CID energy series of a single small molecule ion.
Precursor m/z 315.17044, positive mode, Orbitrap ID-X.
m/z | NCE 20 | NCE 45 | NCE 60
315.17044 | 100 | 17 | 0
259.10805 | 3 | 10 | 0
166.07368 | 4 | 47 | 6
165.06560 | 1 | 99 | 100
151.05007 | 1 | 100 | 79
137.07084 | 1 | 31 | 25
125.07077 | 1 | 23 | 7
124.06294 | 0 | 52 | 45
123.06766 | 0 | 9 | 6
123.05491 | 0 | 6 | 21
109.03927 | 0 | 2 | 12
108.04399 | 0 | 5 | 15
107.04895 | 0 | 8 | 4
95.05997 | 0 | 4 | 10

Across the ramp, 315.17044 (C18H23N2O3+) is the base peak at the low end and 165.06560 (C8H9N2O2+) at the high end.
Which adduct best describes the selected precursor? [M+H]+
Empirical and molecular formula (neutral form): C18H22N2O3
State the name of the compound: 2-(4-tert-butylphenoxy)-N-(6-methoxypyridin-3-yl)acetamide
Translate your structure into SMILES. COc1ccc(NC(=O)COc2ccc(C(C)(C)C)cc2)cn1
